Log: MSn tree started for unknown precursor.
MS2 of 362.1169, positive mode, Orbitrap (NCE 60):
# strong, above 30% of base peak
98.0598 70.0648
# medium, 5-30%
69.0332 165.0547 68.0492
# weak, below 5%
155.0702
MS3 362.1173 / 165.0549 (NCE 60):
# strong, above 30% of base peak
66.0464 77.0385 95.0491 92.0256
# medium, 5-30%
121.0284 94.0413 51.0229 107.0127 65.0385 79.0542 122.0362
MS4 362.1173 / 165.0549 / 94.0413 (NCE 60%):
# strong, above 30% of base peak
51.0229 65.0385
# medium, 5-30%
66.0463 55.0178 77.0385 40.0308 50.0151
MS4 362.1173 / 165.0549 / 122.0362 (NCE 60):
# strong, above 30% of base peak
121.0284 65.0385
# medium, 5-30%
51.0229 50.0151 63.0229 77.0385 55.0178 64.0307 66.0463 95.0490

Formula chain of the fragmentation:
C17H20N3O4S+, minus C8H11N3OS gives C9H9O3+, minus C3H3O2 gives C6H6O+
C17H20N3O4S+, minus C8H11N3OS gives C9H9O3+, minus C2H3O gives C7H6O2+
{"adduct": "[M+H]+", "formula": "C17H19N3O4S", "class": "Benzene and substituted derivatives / Methoxybenzenes", "smiles": "c1cc(OC)c(OC)cc1C(=O)N(CN1CCCC1=O)c1nccs1", "name": "3,4-dimethoxy-N-[(2-oxopyrrolidin-1-yl)methyl]-N-(1,3-thiazol-2-yl)benzamide"}
